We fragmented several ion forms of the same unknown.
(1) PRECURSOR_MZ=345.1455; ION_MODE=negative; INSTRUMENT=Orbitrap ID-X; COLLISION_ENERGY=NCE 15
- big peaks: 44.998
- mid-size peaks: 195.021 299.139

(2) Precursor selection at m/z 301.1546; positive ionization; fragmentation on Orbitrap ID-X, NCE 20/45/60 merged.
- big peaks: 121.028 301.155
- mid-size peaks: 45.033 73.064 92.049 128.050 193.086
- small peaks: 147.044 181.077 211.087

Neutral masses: 300.1473 from 345.1455 as [M+HCOO]-; 300.1473 from 301.1546 as [M+H]+.
What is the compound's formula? C17H20N2O3. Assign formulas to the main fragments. from the [M+HCOO]- precursor, 299.139 C17H19N2O3-. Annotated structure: CCOCCOc1ccc(C(=O)NCc2cccnc2)cc1.
